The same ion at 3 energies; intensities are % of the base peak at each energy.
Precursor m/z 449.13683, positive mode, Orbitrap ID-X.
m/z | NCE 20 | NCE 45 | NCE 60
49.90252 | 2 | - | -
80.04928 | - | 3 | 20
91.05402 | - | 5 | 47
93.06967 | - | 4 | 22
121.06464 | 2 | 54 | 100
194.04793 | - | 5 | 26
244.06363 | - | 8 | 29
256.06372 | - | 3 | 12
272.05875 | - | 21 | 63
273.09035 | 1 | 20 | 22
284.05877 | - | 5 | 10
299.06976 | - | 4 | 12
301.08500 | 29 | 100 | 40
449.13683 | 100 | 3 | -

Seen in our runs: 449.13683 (C24H22ClN4O3+) tops the low-energy scan, 121.06464 (C8H9O+) tops the high-energy scan.
1. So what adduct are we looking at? [M+H]+
2. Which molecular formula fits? C24H21ClN4O3
3. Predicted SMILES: COc1ccccc1CC(=O)N1CCc2c(nc3cc(-c4ccccc4Cl)[nH]n3c2=O)C1
